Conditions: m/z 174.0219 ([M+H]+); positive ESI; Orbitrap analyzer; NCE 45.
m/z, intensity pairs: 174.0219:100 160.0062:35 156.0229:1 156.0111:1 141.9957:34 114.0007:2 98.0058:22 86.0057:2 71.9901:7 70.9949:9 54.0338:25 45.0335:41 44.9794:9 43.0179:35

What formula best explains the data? C6H7NO3S
Molecular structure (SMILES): COCc1nc(C(=O)O)cs1
